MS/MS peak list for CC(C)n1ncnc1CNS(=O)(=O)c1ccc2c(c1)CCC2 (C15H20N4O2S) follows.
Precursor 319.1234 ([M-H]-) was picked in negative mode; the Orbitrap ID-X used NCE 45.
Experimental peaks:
41.014 3
63.962 3 O2S-
67.030 3 C3H3N2-
68.025 12 C2H2N3-
83.061 100
181.033 12 C9H9O2S-
196.044 65 C9H10NO2S-
277.077 3 C12H13N4O2S-
319.126 3
